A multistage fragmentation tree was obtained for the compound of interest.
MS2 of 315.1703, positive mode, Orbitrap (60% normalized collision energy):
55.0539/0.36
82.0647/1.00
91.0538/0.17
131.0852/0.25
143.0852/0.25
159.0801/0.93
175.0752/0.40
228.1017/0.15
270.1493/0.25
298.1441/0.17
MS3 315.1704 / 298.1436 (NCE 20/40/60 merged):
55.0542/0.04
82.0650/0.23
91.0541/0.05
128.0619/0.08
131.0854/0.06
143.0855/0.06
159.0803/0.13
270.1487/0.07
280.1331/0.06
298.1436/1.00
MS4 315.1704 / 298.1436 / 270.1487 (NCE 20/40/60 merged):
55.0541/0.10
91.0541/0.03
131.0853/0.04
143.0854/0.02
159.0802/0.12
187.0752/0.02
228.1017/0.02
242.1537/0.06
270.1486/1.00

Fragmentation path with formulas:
C18H23N2O3+, minus H3N gives C18H20NO3+, minus CO gives C17H20NO2+
Adduct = [M+H]+
Formula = C18H22N2O3
Smiles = Cc1ccc2c(CN3CCC(C(N)=O)CC3)cc(=O)oc2c1C
Name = 1-[(7,8-dimethyl-2-oxochromen-4-yl)methyl]piperidine-4-carboxamide
